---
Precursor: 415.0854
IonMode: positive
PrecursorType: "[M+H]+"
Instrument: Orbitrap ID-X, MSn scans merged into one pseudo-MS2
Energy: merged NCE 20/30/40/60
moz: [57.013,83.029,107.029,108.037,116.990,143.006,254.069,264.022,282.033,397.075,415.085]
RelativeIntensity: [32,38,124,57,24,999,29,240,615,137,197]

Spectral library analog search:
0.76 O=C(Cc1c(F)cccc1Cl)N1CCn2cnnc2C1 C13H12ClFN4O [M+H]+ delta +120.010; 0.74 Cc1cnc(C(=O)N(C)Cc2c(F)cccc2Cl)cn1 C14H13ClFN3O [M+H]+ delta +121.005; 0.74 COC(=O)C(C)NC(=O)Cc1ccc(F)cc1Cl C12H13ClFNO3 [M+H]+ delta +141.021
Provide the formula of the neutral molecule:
C21H16ClFN2O4
For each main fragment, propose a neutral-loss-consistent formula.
397.075 C21H15ClFN2O3+; 264.022 C13H8ClFNO2+; 143.006 C7H5ClF+; 108.037 C7H5F+; 107.029 C7H4F+
Which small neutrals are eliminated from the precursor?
H2O (water) to 397.075
Proposed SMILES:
O=C(Nc1ccc2c(c1)OCCO2)c1cccn(Cc2c(F)cccc2Cl)c1=O
